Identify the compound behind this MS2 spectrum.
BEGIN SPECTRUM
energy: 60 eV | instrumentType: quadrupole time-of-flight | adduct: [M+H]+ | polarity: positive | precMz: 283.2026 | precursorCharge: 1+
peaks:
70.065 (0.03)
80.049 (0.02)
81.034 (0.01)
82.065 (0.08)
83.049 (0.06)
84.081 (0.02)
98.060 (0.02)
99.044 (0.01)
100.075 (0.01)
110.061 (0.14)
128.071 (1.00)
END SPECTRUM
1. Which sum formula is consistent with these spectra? C15H26N2O3
2. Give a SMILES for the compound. CC1CCCC(NC(=O)CN2CCC(C(=O)O)C2)C1C
3. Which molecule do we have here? 1-{[(2,3-dimethylcyclohexyl)carbamoyl]methyl}pyrrolidine-3-carboxylic acid
